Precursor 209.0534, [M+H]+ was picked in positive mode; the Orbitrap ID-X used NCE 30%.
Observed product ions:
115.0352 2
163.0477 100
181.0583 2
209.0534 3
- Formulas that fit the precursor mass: C7H7F3N2O2 (+0.8 ppm), C8H11F2O2P (-1.7 ppm), C9H11ClF2O (-2.5 ppm), C12H10ClF (+3.0 ppm); 6 CHNOPSFCl formulas within 5 ppm
- Neutral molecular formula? C7H7F3N2O2
- Exercise: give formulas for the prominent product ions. 163.0477 C6H6F3N2+
- Substructure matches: carboxylic acid; pyrazole; trifluoromethyl
- What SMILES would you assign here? Cc1cc(C(F)(F)F)nn1CC(=O)O
